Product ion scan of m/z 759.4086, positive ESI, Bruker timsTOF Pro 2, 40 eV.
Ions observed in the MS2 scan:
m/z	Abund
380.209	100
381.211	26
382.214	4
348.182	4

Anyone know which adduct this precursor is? [2M+H]+. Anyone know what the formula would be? C21H25N5O2. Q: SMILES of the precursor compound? c1cc(C)c(NCc2c[nH]c(C(=O)OC)c2)cc1-c1nnc2n1CCCCC2.
